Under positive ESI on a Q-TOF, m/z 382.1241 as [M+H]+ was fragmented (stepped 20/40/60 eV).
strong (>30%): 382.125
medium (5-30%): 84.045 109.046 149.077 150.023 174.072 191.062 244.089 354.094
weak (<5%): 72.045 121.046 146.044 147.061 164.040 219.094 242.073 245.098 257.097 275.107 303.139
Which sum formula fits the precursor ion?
C17H21FN3O4S+
Which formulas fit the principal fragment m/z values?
354.094 C15H17FN3O4S+; 244.089 C13H11FN3O+; 191.062 C10H8FN2O+; 150.023 C4H8NO3S+; 149.077 C10H10F+; 121.046 C8H6F+; 109.046 C7H6F+; 84.045 C4H6NO+
Note: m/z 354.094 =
C15H17FN3O4S+
Neutral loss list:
C2H4 (ethylene) to 354.094
Motif-indicating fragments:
109.046 = fluorobenzyl
Which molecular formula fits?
C17H20FN3O4S
How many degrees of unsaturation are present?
9
Substructures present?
sulfonamide, benzene ring, morpholine, aryl fluoride
Suggested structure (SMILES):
CS(=O)(=O)N1CCOC(c2nnc(C3(c4cccc(F)c4)CCC3)o2)C1
Exam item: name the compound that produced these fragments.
2-{5-[1-(3-fluorophenyl)cyclobutyl]-1,3,4-oxadiazol-2-yl}-4-methanesulfonylmorpholine
